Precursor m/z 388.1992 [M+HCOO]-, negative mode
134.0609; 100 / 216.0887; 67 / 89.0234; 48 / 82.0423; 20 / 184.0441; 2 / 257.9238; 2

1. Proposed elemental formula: C18H25N5O2
2. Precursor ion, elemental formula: C19H26N5O4-
3. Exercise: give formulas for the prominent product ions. 216.0887 C10H10N5O-; 134.0609 C8H8NO-; 82.0423 C3H4N3-
4. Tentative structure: CC1CCC(O)(Cn2nnc(CN(C)C(=O)c3ccccc3)n2)CC1
5. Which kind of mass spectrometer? Bruker timsTOF Pro 2
6. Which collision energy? 40 eV
7. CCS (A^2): 191.6
